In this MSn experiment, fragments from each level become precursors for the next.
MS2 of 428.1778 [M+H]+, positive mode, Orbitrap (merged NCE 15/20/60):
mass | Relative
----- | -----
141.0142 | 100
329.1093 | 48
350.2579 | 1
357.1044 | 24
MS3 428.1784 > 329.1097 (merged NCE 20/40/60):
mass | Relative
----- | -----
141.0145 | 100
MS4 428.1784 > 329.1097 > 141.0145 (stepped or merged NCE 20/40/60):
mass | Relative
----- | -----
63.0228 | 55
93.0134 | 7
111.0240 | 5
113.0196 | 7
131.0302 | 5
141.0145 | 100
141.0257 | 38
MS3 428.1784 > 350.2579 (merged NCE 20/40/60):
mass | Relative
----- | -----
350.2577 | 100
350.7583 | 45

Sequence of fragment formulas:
C23H24F2N3O3+ -(C5H9NO)-> C18H15F2N2O2+ -(C11H12N2O)-> C7H3F2O+
Give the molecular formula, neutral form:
C23H23F2N3O3
Top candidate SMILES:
CC(=O)Nc1ccc2c(c1)CN(C(=O)c1c(F)cccc1F)C(C(=O)N1CCCC1)C2
Compound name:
N-[2-(2,6-DIFLUOROBENZOYL)-3-(PYRROLIDINE-1-CARBONYL)-1,2,3,4-TETRAHYDROISOQUINOLIN-7-YL]ACETAMIDE
